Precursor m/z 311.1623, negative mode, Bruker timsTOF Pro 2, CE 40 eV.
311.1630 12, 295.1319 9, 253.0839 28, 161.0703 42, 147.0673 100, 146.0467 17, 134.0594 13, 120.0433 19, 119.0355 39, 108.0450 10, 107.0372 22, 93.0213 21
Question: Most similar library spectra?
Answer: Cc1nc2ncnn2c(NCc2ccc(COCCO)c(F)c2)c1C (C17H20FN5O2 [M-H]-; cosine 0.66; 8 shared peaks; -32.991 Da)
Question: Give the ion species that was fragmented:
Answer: [M-H]-
Question: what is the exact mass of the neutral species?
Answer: 312.1699
Question: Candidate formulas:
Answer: C16H20N6O (-0.9 ppm), C18H23F3O (-1.7 ppm), C8H22ClFN10 (-1.8 ppm), C15H24N2O5 (+3.4 ppm), C10H22F2N6O3 (-8.2 ppm); 29 CHNOPSFCl formulas within 10 ppm
Question: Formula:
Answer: C16H20N6O
Question: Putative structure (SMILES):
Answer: CCCOc1cc(CNc2c(C)c(C)nc3ncnn23)ccn1
